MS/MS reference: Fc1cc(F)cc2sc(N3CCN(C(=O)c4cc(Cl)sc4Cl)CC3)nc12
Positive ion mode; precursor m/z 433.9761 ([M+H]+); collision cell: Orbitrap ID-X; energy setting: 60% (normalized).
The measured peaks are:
m=178.9122 i=100
m=150.9172 i=8
m=106.9451 i=6
